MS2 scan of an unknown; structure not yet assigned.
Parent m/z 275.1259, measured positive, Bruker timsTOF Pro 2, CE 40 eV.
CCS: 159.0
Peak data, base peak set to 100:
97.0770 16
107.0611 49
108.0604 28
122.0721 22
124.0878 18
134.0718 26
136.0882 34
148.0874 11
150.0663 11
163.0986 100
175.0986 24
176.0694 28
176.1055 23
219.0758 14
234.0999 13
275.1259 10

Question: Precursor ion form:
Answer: [M+H]+
Question: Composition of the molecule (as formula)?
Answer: C12H14N6O2
Question: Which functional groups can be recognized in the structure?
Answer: imidazole; pyrazole; pyrimidine
Question: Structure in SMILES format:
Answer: Cc1cc(C)n(-c2nc3c(c(=O)[nH]c(=O)n3C)n2C)n1
Question: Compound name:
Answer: 8-(3,5-dimethyl-1H-pyrazol-1-yl)-3,7-dimethyl-2,3,6,7-tetrahydro-1H-purine-2,6-dione
